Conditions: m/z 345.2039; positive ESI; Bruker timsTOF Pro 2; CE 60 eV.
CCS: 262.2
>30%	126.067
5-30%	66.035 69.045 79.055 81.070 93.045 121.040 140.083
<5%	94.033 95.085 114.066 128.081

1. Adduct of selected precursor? [M+H]+
2. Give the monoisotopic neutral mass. 344.1961
3. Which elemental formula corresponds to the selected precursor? C17H25N6O2+
4. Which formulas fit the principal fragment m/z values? 126.067 C5H8N3O+; 121.040 C6H5N2O+; 81.070 C6H9+
5. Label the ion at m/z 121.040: C6H5N2O+
6. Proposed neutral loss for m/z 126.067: C12H17N3O
7. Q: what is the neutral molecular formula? C17H24N6O2
8. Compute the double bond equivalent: 9
9. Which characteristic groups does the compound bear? amide; pyrimidine
10. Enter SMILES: Cc1ncncc1C(=O)NC1CCCCC1Cc1nn(C)c(=O)n1C
